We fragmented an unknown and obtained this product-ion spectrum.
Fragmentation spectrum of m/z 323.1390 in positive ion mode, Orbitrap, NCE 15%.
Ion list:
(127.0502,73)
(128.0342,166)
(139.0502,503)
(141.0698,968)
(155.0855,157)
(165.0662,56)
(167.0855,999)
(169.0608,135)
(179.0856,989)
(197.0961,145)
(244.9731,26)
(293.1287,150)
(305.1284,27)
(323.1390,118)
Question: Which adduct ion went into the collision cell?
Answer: [M+H]+
Question: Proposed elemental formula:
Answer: C19H18N2O3
Question: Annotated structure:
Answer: c1(C(=O)N2CC(OCc3cccc4ccccc34)C2)coc(C)n1
